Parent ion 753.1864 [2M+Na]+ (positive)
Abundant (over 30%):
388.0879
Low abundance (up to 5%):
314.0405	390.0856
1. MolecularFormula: C15H19N5O2S2
2. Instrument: Bruker timsTOF Pro 2
3. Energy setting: 20 eV
4. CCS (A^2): 274.6
